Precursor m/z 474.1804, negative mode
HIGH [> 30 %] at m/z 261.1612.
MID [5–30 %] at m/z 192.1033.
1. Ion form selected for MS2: [M+Cl]-
2. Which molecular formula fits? C24H29N3O5
3. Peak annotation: 261.1612 C15H21N2O2-, 192.1033 C11H14NO2-
4. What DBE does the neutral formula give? 12
5. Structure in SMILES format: c1ccc(CNC(=O)C2(C)CCCN(C(=O)Nc3ccc4c(c3)OCCO4)C2)cc1OC
6. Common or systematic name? N1-(2,3-DIHYDRO-1,4-BENZODIOXIN-6-YL)-N3-[(3-METHOXYPHENYL)METHYL]-3-METHYLPIPERIDINE-1,3-DICARBOXAMIDE
7. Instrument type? Orbitrap ID-X
8. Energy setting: 60% (normalized)
